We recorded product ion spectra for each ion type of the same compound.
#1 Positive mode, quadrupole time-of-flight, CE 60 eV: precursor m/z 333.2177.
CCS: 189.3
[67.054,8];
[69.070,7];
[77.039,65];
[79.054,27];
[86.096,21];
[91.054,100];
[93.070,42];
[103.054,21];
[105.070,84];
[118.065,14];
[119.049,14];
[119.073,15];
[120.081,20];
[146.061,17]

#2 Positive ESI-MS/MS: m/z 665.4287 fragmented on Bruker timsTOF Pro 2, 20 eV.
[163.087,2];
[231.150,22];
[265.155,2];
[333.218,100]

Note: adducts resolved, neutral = 332.2104 from 333.2177 as [M+H]+, 332.2107 from 665.4287 as [2M+H]+.
1. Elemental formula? C19H28N2O3
2. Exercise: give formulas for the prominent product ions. from the [M+H]+ precursor, 105.070 C8H9+, 93.070 C7H9+, 91.054 C7H7+, 79.054 C6H7+, 77.039 C6H5+
3. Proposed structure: CC(NC(=O)NCc1ccc(COC2CCOCC2)cc1)C1CC1
4. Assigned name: 3-(1-cyclopropylethyl)-1-({4-[(oxan-4-yloxy)methyl]phenyl}methyl)urea
